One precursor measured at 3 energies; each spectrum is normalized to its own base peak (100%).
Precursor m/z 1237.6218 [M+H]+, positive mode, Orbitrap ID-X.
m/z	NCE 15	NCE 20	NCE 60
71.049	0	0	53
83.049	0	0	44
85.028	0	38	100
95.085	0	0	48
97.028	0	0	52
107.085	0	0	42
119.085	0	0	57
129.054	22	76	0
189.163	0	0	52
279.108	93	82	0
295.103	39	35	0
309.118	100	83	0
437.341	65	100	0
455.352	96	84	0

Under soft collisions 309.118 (C12H21O9+) leads; under hard collisions 85.028 (C4H5O2+) leads.
1. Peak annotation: 309.118 C12H21O9+, 295.103 C11H19O9+, 279.108 C11H19O8+, 129.054 C6H9O3+, 97.028 C5H5O2+, 85.028 C4H5O2+, 83.049 C5H7O+, 71.049 C4H7O+
2. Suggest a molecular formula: C59H96O27
3. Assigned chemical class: Prenol lipids / Terpene glycosides
4. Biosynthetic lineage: Terpenoids; Triterpenoids
5. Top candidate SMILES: OC1C(CO)OC(OC2C(O)COC(OC3CCC4(C)C(CCC5(C)C4CC=C4C6CC(C)(C)CCC6(C(=O)OC6OC(COC7OC(CO)C(OC8OC(C)C(O)C(O)C8O)C(O)C7O)C(O)C(O)C6O)CCC45C)C3(C)CO)C2O)C(O)C1O
6. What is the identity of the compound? leiyemudanoside B
